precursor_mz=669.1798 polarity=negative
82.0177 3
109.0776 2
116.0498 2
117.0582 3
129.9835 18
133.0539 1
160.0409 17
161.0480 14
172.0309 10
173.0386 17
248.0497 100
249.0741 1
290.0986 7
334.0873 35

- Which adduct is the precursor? [2M-H]-
- Give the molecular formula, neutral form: C15H17N3O4S
- Peak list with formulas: 248.0497 C11H10N3O2S-, 173.0386 C6H9N2O2S-, 160.0409 C9H6NO2-
- Compound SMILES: CC(C)n1cnc(S(=O)(=O)N2CCc3c(C(=O)O)cccc32)c1
- MS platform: Bruker timsTOF Pro 2
- Energy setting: 60 eV
- CCS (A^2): 237.8
